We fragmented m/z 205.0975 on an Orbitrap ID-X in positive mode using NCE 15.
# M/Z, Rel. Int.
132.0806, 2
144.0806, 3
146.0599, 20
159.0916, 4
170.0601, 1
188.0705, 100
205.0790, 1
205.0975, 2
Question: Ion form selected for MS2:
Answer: [M+H]+
Question: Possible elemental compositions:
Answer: C11H12N2O2 (+1.7 ppm), C8H13FN2O3 (-3.9 ppm)
Question: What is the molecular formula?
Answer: C11H12N2O2
Question: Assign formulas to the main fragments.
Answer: 188.0705 C11H10NO2+; 159.0916 C10H11N2+
Question: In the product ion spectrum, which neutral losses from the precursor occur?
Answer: H3N (ammonia) to 188.0705, CH2O2 (formic acid (or H2O + CO)) to 159.0916
Question: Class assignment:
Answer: Indolyl carboxylic acids and derivatives
Question: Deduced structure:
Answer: NC(Cc1c[nH]c2ccccc12)C(=O)O
Question: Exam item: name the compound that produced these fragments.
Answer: L-tryptophan
